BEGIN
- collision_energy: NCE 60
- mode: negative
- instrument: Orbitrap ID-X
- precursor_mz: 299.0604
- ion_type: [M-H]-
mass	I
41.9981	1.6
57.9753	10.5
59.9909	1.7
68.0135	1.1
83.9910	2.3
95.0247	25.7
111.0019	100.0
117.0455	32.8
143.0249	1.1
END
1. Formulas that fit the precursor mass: C14H12N4O2S (-1.4 ppm), C13H16O6S (+3.1 ppm), C22H8N2 (-3.6 ppm), C11H18F2O3S2 (+3.8 ppm); 25 CHNOPSFCl formulas within 5 ppm
2. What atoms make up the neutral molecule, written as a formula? C14H12N4O2S
3. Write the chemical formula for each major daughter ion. 117.0455 C7H5N2-; 111.0019 C4H3N2S-
4. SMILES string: N#Cc1cccc(NC(=O)OCCSc2ncccn2)c1
